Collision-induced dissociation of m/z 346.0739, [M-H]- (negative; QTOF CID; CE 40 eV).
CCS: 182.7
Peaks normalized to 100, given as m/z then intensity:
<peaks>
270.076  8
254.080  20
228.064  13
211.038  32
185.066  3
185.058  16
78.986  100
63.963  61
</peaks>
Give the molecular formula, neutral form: C15H16F3NO3S. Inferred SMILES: O=C(NC1CCS(=O)(=O)C1)C1CC1c1cccc(C(F)(F)F)c1.
